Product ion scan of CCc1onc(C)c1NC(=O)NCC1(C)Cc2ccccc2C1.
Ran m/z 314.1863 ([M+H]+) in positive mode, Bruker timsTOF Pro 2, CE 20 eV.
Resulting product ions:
TALL [>30%]: m/z 86.061 [C4H8NO+] 314.187 [C18H24N3O2+] 127.088 [C6H11N2O+]
MEDIUM [5-30%]: m/z 110.061 [C6H8NO+] 145.102 [C11H13+] 143.086 [C11H11+]
SHORT [<5%]: m/z 100.077 [C5H10NO+] 162.128 [C11H16N+] 258.162 [C15H20N3O+]
CCS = 174.0
